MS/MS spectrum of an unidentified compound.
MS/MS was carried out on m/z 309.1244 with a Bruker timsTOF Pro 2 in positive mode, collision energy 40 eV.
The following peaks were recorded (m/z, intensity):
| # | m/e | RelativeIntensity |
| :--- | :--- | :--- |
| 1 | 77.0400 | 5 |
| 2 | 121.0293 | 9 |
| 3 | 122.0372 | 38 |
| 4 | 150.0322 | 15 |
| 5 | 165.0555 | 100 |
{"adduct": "[M+H]+", "neutral_mass": "308.1161", "precursor_ion": "C18H17N2O3+", "fragments": "165.0555 C9H9O3+, 122.0372 C7H6O2+, 121.0293 C7H5O2+, 77.0400 C6H5+", "diagnostic_ions": "77.0400 = phenyl", "formula": "C18H16N2O3", "rdbe": "12", "groups": "amide; methoxy; benzene ring; pyridine", "name": "2,3-dimethoxy-N-(quinolin-8-yl)benzamide", "smiles": "COc1cccc(C(=O)Nc2cccc3cccnc23)c1OC"}
